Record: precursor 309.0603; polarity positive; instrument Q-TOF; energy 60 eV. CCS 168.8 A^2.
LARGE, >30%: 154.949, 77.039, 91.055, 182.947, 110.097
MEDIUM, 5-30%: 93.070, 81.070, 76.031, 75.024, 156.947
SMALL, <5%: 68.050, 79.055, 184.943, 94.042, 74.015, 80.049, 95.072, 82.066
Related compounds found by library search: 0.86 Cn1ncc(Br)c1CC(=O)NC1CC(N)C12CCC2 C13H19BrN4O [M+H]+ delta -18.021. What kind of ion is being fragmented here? [M+H]+. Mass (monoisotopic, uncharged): 308.0524. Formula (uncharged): C14H17BrN2O. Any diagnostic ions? 77.039 = phenyl. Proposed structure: O=C(NC1CC2CCC1NC2)c1ccccc1Br. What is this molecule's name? N-{2-azabicyclo[2.2.2]octan-6-yl}-2-bromobenzamide.
